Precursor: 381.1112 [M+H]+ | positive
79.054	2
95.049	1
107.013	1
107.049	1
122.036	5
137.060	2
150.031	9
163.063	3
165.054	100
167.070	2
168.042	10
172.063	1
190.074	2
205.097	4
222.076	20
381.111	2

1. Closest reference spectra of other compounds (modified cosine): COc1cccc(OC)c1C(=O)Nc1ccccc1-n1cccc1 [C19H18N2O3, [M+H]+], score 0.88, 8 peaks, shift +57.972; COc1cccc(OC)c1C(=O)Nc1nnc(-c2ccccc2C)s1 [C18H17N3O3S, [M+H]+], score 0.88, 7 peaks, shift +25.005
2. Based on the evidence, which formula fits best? C17H20N2O6S
3. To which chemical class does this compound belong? Organic acids and derivatives > Carboxylic acids and derivatives > Amino acids, peptides, and analogues
4. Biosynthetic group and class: Amino acids and Peptides > β-lactams
5. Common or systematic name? methicillin
6. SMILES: O=C(NC1C(=O)N2C1SC(C)(C)C2C(=O)O)c1c(OC)cccc1OC
7. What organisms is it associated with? Tanacetum argenteum
8. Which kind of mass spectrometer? Orbitrap ID-X
9. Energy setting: merged NCE 20/30/60
